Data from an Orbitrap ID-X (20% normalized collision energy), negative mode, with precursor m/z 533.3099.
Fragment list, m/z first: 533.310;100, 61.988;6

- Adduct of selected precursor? [M-H]-
- Best-fit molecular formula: C30H46O8
- formula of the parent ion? C30H45O8-
